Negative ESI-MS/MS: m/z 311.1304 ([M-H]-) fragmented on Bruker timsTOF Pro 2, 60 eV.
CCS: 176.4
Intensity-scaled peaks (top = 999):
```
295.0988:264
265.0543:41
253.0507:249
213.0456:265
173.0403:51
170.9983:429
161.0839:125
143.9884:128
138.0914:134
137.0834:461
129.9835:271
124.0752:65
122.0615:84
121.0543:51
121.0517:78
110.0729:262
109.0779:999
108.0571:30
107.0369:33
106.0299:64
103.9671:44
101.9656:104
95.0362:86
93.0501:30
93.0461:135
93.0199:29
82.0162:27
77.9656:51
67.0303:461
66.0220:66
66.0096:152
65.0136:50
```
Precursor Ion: C12H19N6O2S-
Fragments: 137.0834 C6H9N4-, 109.0779 C6H9N2-, 67.0303 C3H3N2-
Formula: C12H20N6O2S
Smiles: CC(C)c1nc(NS(=O)(=O)c2cnn(C(C)C)c2)n(C)n1
